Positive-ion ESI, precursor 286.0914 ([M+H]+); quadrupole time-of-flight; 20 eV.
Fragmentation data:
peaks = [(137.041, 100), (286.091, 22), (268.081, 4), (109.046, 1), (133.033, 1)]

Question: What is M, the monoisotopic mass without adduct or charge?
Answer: 285.0835
Question: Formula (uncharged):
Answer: C13H16FNO3S
Question: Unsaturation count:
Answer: 6
Question: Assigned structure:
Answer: Cc1ccc(C(=O)NCC2CCCS2(=O)=O)c(F)c1
Question: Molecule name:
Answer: N-[(1,1-dioxo-1lambda6-thiolan-2-yl)methyl]-2-fluoro-4-methylbenzamide
